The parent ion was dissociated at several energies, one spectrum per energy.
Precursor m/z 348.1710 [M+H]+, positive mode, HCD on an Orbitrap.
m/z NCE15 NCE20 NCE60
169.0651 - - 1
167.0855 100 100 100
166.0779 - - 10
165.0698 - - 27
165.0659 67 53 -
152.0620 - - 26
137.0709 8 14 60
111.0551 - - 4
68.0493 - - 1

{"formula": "C21H21N3O2", "smiles": "Cc1ccc(=O)n(C(C)C(=O)NC(c2ccccc2)c2ccccc2)n1"}
